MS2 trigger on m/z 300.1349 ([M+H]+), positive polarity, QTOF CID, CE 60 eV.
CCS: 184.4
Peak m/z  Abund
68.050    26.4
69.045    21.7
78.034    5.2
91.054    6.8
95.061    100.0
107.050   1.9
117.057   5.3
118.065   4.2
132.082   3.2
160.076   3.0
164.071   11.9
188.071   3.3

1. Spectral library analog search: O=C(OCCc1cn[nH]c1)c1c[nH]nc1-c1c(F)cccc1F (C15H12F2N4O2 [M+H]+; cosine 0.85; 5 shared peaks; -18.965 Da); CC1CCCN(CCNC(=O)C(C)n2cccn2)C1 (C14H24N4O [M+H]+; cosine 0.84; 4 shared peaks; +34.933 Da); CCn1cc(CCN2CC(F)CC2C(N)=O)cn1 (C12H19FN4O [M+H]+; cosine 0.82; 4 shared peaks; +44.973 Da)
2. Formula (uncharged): C16H17N3O3
3. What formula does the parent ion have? C16H18N3O3+
4. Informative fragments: 91.054 = benzyl/tropylium
5. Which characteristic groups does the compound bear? ester; lactam; benzene ring; pyrazole
6. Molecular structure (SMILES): CN1C(=O)CCc2cc(C(=O)OCCc3cn[nH]c3)ccc21
